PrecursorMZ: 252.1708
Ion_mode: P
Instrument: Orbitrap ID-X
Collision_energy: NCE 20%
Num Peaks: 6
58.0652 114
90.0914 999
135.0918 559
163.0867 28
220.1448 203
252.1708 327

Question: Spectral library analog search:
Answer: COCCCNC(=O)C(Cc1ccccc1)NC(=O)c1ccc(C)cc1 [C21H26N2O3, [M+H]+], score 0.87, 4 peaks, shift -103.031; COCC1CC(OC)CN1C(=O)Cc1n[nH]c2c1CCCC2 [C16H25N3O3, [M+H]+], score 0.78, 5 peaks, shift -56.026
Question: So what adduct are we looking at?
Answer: [M+H]+
Question: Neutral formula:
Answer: C13H21N3O2
Question: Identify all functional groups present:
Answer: amide; methoxy; pyrazole
Question: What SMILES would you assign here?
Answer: COCCN(C)C(=O)C1CC(C)Cc2cn[nH]c21
